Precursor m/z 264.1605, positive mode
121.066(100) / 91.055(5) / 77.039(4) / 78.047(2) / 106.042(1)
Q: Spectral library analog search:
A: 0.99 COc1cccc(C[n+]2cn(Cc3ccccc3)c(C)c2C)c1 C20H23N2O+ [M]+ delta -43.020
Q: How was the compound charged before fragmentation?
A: [M+H]+
Q: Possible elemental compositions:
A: C15H21NO3 (+4.1 ppm), C13H23F2NS (+4.9 ppm), C9H22N5O2P (+8.0 ppm), C12H25NO3S (-8.7 ppm); 10 CHNOPSFCl formulas within 10 ppm
Q: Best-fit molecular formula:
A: C15H21NO3
Q: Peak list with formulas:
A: 121.066 C8H9O+, 91.055 C7H7+, 77.039 C6H5+
Q: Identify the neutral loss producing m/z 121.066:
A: C7H13NO2
Q: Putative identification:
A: (2S,3R)-N-[(4-methoxyphenyl)methyl]-N,3-dimethyloxolane-2-carboxamide
Q: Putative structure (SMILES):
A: COc1ccc(CN(C)C(=O)C2OCCC2C)cc1
Q: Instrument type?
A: Bruker timsTOF Pro 2
Q: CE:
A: 40 eV
